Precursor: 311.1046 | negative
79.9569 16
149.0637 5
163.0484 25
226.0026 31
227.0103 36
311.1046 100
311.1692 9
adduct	[M-H]-
formula	C12H19F3N2O2S
fragments	227.0103 C6H6F3N2O2S-; 226.0026 C6H5F3N2O2S-; 163.0484 C6H6F3N2-; 149.0637 C6H13O2S-
smiles	FC(F)(F)c1cc(CS(=O)(=O)C(C)(C)C(C)C)n(C)n1
instrument	Orbitrap ID-X
collision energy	20% (normalized)
